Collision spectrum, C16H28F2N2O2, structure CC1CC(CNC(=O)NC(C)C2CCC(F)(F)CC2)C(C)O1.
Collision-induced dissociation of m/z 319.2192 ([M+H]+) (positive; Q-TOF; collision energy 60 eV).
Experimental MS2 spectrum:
m/z 67.0539 (53)[C5H7+] m/z 69.0699 (40)[C5H9+] m/z 79.0534 (45)[C6H7+] m/z 85.0447 (100)[C5H6F+] m/z 91.0550 (54) m/z 95.0856 (71)[C7H11+] m/z 107.0864 (56) m/z 127.0917 (40)[C8H12F+]
